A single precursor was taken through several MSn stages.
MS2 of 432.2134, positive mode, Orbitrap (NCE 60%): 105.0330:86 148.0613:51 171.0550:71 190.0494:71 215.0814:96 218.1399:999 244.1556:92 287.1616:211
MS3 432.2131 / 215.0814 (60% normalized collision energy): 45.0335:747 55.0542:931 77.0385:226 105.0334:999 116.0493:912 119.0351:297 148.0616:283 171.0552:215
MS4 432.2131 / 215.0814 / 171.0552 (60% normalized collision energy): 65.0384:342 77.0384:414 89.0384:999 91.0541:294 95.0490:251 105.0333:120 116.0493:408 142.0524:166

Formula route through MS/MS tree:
C23H26N7O2+, minus C11H15N5 gives C12H11N2O2+, minus C2H4O gives C10H7N2O+
Adduct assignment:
[M+H]+
Give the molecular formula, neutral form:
C23H25N7O2
What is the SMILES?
O=C(NCCn1ncc2c(N3CCCCCC3)ncnc21)c1cc(-c2ccccc2)on1
